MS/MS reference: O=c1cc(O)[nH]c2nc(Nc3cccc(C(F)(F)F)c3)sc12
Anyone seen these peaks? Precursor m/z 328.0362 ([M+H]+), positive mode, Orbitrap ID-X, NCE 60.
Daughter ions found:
picco 71.9901: 3 / picco 84.9741: 6 / picco 86.0058: 4 / picco 114.9959: 3 / picco 129.0116: 100 / picco 157.0065: 10 / picco 167.0414: 5 / picco 172.0369: 4 / picco 184.0028: 3 / picco 187.0479: 6 / picco 204.0090: 8 / picco 286.0258: 3 / picco 288.0240: 4 "C13H7FN3O2S+" / picco 290.0196: 3 "C13H6F2N3OS+" / picco 308.0302: 8 "C13H8F2N3O2S+" / picco 328.0362: 19 "C13H9F3N3O2S+"
